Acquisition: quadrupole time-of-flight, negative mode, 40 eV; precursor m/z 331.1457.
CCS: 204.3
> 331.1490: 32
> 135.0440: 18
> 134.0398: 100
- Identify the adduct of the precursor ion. [M-H]-
- Candidate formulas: C18H21FN2O3 (-1.9 ppm), C10H23ClF2N6O2 (-2.8 ppm), C11H27ClFN4O2P (-4.3 ppm), C14H25FN4S2 (+7.6 ppm); 50 CHNOPSFCl formulas within 10 ppm
- MolecularFormula: C18H21FN2O3
- Give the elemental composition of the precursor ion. C18H20FN2O3-
- Identify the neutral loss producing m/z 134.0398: C10H15NO3
- What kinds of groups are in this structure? amide, benzene ring, indole, aryl fluoride
- Deduced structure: O=C(NC1CCOC2(CCOCC2)C1)c1cc2cc(F)ccc2[nH]1
